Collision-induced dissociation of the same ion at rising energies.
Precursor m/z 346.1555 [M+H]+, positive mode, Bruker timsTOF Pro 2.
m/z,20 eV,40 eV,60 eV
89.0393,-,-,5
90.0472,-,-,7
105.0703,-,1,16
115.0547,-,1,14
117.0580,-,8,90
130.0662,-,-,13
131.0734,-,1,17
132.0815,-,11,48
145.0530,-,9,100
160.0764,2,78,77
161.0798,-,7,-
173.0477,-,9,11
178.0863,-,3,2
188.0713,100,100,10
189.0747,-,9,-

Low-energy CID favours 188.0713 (C11H10NO2+), whereas high-energy CID favours 145.0530 (C9H7NO+).
Which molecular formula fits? C21H19N3O2. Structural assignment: CC1(C)C(=O)Nc2cc(C(=O)NC3(c4cccc(C#N)c4)CC3)ccc21.
